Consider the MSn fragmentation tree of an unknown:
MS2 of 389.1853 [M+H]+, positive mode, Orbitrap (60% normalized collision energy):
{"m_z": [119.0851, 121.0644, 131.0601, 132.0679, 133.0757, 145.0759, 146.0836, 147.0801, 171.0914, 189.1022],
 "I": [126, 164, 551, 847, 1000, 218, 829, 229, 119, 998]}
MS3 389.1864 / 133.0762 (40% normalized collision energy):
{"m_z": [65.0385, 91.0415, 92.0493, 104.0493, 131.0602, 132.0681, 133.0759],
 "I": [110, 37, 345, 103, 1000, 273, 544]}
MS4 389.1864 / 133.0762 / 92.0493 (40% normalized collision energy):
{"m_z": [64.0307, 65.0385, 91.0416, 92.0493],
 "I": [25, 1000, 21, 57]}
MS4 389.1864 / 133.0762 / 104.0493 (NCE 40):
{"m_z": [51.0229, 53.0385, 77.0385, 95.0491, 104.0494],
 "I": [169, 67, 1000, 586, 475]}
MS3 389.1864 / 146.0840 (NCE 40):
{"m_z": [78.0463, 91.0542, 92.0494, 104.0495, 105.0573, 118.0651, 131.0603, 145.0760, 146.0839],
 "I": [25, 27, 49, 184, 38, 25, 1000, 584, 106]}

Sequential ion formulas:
C24H25N2O3+, minus C16H16O3 gives C8H9N2+, minus C2H3N gives C6H6N+
C24H25N2O3+, minus C16H16O3 gives C8H9N2+, minus CH3N gives C7H6N+
C24H25N2O3+, minus C15H15O3 gives C9H10N2+
Based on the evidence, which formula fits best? C24H24N2O3. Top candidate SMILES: Cc1ccc(OCC(O)Cn2c(COc3ccccc3)nc3ccccc32)cc1.
